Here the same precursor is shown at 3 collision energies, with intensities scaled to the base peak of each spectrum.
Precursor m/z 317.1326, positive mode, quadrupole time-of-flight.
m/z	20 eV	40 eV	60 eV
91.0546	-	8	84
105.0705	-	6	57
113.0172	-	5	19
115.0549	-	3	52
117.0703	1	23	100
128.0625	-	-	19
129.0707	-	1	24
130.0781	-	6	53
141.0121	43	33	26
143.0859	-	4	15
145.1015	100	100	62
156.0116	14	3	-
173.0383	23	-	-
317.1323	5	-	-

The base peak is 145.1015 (C11H13+) when the collision energy is low and 117.0703 (C9H9+) when it is high.
What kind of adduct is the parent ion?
[M+H]+
Annotate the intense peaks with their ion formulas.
156.0116 C6H6NO2S+; 145.1015 C11H13+; 143.0859 C11H11+; 141.0121 C5H5N2OS+; 130.0781 C10H10+; 129.0707 C10H9+; 128.0625 C10H8+; 117.0703 C9H9+
Write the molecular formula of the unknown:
C17H20N2O2S
Proposed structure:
CC1(C)CC(NC(=O)c2scnc2COC)c2ccccc21
State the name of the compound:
N-(3,3-dimethyl-2,3-dihydro-1H-inden-1-yl)-4-(methoxymethyl)-1,3-thiazole-5-carboxamide
